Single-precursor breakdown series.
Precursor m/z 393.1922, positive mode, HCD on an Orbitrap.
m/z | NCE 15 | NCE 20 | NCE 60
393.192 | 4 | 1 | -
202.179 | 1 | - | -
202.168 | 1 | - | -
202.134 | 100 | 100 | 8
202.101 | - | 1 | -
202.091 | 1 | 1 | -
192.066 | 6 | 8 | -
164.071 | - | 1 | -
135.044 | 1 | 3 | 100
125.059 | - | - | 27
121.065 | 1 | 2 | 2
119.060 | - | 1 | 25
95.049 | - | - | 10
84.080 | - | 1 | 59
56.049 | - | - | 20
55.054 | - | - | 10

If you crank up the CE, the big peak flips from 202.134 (C12H16N3+) to 135.044 (C8H7O2+).
{"adduct": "[M+H]+", "fragments": "202.134 C12H16N3+; 135.044 C8H7O2+; 119.060 C7H7N2+; 84.080 C5H10N+; 56.049 C3H6N+; 55.054 C4H7+", "formula": "C22H24N4O3", "smiles": "COc1cccc(C(=O)NCC(=O)N2CCC(c3c[nH]c4ncccc34)CC2)c1"}
